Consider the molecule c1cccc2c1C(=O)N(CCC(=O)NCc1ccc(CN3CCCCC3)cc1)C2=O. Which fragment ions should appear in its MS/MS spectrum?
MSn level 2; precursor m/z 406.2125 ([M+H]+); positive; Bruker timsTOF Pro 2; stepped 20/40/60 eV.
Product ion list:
> 30 %	160.0400 [C9H6NO2+], 406.2133 [C24H28N3O3+]
5–30 %	119.0734 [C8H9N+], 120.0810 [C8H10N+], 202.0507 [C11H8NO3+], 321.1234 [C19H17N2O3+]
≤ 5 %	133.0290 [C8H5O2+], 156.0813 [C11H10N+], 174.0918 [C11H12NO+], 188.1441 [C13H18N+], 303.1131 [C19H15N2O2+]
CCS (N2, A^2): 189.5
